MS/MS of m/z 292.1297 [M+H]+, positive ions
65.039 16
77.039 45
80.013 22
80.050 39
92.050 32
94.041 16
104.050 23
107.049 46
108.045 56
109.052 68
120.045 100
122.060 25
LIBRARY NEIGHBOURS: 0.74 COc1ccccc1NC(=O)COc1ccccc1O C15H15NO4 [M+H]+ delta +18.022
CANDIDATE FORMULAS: C14H17N3O4 (+1.8 ppm), C8H19F2N3O6 (-6.1 ppm), C12H14FN7O (-6.7 ppm), C14H17F4NO (-7.6 ppm); 24 CHNOPSFCl formulas within 10 ppm
FORMULA: C14H17N3O4
FRAGMENTS: 120.045 C7H6NO+, 109.052 C6H7NO+, 108.045 C6H6NO+
SMILES: C(OCC)C(=O)Nc1ccc(OCc2nc(C)no2)cc1
INSTRUMENT: Bruker timsTOF Pro 2
COLLISION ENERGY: 60 eV
CCS: 173.6
